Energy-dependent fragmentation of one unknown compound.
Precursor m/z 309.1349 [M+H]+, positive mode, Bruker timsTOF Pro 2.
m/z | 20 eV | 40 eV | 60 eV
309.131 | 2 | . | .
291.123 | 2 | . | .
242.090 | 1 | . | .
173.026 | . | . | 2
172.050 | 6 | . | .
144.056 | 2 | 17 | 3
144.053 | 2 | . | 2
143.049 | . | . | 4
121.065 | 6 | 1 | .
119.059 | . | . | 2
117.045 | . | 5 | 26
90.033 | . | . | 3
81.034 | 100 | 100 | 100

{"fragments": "144.056 C8H6N3+; 81.034 C5H5O+", "formula": "C17H16N4O2", "smiles": "O=C(c1cccc(-n2cccn2)n1)N(Cc1ccco1)C1CC1"}
